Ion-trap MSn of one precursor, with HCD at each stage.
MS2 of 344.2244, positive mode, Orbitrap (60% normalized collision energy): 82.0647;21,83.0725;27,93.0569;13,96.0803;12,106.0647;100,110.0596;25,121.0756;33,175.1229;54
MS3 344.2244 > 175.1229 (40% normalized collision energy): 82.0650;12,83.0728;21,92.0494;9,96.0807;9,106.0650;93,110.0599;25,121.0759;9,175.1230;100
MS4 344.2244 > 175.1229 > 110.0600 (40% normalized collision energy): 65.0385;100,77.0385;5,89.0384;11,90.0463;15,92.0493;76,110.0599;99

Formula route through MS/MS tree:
C19H27FN5+ -(C8H12FN3)-> C11H15N2+
Adduct: [M+H]+
Formula: C19H26FN5
Smiles: c1cccc(CN2CCCC(N(C)c3ncnc(C(C)C)c3F)C2)n1
